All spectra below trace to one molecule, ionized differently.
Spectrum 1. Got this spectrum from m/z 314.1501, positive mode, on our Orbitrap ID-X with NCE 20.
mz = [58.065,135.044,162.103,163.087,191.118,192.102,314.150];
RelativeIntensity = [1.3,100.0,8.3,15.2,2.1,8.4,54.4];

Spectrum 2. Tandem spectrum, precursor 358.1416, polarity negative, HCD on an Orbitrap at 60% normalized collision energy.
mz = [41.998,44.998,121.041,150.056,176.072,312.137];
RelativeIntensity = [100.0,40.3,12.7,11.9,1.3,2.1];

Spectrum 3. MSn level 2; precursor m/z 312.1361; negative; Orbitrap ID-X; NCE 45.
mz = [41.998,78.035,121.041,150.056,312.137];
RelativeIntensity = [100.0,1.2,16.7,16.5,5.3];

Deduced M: 313.1428 from 314.1501 as [M+H]+, 313.1434 from 358.1416 as [M+HCOO]-, 313.1434 from 312.1361 as [M-H]-.
1. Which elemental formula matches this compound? C17H19N3O3
2. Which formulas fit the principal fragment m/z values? from the [M-H]- precursor, 150.056 C8H8NO2-, 121.041 C6H5N2O-, 41.998 CNO-
3. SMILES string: COc1cccc(C(=O)NCCCNC(=O)c2ccncc2)c1
4. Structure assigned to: N-{3-[(3-methoxybenzoyl)amino]propyl}isonicotinamide
